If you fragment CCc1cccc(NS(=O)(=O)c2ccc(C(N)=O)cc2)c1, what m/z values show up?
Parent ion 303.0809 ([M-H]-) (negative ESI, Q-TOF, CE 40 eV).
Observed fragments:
(93.0343, 8);(118.0290, 3) (C7H4NO-);(119.0736, 19) (C8H9N-);(120.0814, 36) (C8H10N-);(136.0400, 7);(180.0816, 3);(181.0898, 23);(194.0975, 6);(196.1132, 100);(206.0843, 10);(219.0930, 4);(221.1080, 58);(223.0871, 3);(224.0954, 21);(239.1190, 56);(303.0801, 6) (C15H15N2O3S-)
Ion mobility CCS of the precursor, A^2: 172.9
